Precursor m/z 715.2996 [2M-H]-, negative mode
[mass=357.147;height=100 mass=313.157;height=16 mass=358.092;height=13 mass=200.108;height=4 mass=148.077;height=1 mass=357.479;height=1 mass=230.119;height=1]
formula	C19H22N2O5
fragments	357.147 C19H21N2O5-; 313.157 C18H21N2O3-; 200.108 C13H14NO-
rdbe	10
smiles	Cc1cc(C2(NC(=O)CCc3ccccc3C(=O)O)CCOCC2)on1
instrument	Bruker timsTOF Pro 2
collision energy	20/40/60 eV combined
ccs	258.6
